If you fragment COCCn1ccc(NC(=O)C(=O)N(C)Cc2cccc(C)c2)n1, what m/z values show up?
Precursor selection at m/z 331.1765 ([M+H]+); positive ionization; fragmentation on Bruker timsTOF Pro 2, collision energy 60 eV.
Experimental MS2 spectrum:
over 30%: 77.039 [C6H5+],105.070 [C8H9+] | 5 to 30%: 79.054 [C6H7+],103.055 [C8H7+] | up to 5%: 136.051 [C6H6N3O+]
CCS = 183.9
